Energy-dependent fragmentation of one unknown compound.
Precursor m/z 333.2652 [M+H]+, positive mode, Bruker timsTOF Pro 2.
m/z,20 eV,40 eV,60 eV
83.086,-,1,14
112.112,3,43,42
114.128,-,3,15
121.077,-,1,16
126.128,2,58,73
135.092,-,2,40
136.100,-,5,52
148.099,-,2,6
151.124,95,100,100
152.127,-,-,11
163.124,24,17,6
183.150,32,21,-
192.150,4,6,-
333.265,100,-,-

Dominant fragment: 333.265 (C19H33N4O+) at low energy, 151.124 (C9H15N2+) at high energy.
Fragment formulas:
183.150 C10H19N2O+; 163.124 C10H15N2+; 151.124 C9H15N2+; 136.100 C8H12N2+; 135.092 C8H11N2+; 126.128 C8H16N+; 121.077 C7H9N2+; 114.128 C7H16N+
Formula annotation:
C19H32N4O
2D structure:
CC1CC(C)CN(C(=O)CN2CCc3c(nc(C(C)C)n3C)C2)C1
